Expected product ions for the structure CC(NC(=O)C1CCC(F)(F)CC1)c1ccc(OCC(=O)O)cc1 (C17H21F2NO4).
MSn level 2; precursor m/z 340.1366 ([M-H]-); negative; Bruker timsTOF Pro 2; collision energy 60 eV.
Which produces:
+++ (above 30% of base peak): 119.050,142.066 | ++ (5-30%): 93.034,117.034,183.008
